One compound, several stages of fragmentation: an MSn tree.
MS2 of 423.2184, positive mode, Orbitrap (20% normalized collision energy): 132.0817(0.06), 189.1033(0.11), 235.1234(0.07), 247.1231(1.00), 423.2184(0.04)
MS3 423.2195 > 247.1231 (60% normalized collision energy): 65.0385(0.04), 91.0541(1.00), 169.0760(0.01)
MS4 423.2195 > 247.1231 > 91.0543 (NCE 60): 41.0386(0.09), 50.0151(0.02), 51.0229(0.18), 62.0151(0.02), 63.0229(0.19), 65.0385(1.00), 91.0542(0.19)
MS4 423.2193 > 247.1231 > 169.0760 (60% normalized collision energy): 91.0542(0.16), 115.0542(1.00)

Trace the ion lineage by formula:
C24H28FN4O2+ -(C7H13FN2O2)-> C17H15N2+ -(C10H8N2)-> C7H7+
C24H28FN4O2+ -(C7H13FN2O2)-> C17H15N2+ -(C6H6)-> C11H9N2+
Q: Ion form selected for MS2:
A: [M+H]+
Q: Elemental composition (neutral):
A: C24H27FN4O2
Q: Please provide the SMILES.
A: O=C(CN1CCC(F)(CO)C1)NCc1cn(Cc2ccccc2)nc1-c1ccccc1
